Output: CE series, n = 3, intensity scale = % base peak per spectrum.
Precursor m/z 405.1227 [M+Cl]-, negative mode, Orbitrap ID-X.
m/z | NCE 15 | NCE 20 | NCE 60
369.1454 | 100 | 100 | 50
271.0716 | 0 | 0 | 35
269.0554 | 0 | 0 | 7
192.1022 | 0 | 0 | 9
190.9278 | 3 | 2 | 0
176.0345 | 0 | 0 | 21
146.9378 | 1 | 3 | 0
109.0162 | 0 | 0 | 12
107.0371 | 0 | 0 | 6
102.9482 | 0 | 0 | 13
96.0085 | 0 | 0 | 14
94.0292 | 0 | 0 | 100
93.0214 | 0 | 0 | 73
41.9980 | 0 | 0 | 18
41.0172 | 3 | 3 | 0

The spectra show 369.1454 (C20H21N2O5-) as the strongest signal at low energy, with 94.0292 (C5H4NO-) taking its place at high energy.
Q: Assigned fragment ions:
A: 369.1454 C20H21N2O5-; 271.0716 C14H11N2O4-; 176.0345 C9H6NO3-; 94.0292 C5H4NO-; 41.9980 CNO-
Q: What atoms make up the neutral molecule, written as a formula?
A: C20H22N2O5
Q: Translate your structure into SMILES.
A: COC(=O)c1ccc(NC(=O)c2ccnc(OCC3CCOCC3)c2)cc1
